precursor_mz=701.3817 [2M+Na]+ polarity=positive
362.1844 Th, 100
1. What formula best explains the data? C20H25N3O2
2. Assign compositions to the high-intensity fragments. 362.1844 C20H25N3NaO2+
3. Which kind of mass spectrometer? Bruker timsTOF Pro 2
4. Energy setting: stepped 20/40/60 eV
5. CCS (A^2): 252.1
